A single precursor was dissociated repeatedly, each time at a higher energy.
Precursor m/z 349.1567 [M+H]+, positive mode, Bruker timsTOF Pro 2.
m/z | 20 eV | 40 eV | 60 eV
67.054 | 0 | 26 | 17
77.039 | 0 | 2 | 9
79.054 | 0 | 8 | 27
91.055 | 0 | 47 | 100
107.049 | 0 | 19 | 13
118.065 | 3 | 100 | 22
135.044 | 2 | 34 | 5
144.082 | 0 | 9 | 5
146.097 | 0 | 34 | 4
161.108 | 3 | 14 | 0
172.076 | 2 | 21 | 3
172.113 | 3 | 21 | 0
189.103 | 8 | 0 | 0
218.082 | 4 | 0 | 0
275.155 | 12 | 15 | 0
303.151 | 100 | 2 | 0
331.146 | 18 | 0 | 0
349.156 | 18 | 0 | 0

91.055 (C7H7+) becomes the base peak at high energy, while 303.151 (C17H20FN2O2+) holds that role at low energy.
Question: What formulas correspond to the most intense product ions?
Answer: 331.146 C18H20FN2O3+, 303.151 C17H20FN2O2+, 275.155 C16H20FN2O+, 172.113 C9H15FNO+, 172.076 C11H10NO+, 146.097 C7H13FNO+, 135.044 C8H7O2+, 118.065 C8H8N+
Question: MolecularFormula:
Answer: C18H21FN2O4
Question: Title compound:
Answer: 2-{3-[1-(fluoromethyl)cyclobutaneamido]-2-oxopyrrolidin-1-yl}-2-phenylacetic acid
Question: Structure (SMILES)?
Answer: C1CCC1(CF)C(=O)NC1CCN(C(C(=O)O)c2ccccc2)C1=O
